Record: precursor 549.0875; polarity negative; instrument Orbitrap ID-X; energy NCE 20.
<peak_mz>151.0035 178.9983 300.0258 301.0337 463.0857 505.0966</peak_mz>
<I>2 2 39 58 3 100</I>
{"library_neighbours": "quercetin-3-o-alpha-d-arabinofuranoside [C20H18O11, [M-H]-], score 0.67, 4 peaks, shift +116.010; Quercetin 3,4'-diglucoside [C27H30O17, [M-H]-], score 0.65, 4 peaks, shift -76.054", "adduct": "[M-H]-", "formula": "C24H22O15", "fragments": "505.0966 C23H21O13-, 301.0337 C15H9O7-, 300.0258 C15H8O7-", "class": "Flavonoid glycosides", "np_class": "Shikimates and Phenylpropanoids; Flavonoids", "smiles": "O=C(O)CC(=O)OCC1OC(Oc2c(-c3ccc(O)c(O)c3)oc3cc(O)cc(O)c3c2=O)C(O)C(O)C1O", "name": "Quercetin 3-O-malonylglucoside"}
